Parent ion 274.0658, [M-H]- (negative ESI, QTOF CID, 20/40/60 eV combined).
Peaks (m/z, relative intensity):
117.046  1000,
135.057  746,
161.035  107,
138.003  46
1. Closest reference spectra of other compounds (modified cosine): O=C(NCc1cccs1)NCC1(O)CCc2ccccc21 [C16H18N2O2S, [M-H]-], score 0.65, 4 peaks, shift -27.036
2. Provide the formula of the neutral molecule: C13H13N3O2S
3. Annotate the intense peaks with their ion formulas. 161.035 C8H5N2O2-, 138.003 C6H4NOS-, 135.057 C7H7N2O-, 117.046 C7H5N2-
4. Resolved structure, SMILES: N(C(=O)Cc1csc(C)n1)c1ccccc1C(N)=O
